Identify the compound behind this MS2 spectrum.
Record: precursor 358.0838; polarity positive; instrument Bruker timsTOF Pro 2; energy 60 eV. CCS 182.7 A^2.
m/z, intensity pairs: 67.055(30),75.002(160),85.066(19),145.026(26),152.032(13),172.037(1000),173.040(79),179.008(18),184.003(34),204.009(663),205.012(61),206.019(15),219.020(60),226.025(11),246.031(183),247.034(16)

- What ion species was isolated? [M+H]+
- Determine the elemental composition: C15H14F3N3O2S
- Annotation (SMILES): O=C(Nc1nc(-c2cccc(C(F)(F)F)c2)ns1)C1CCOCC1
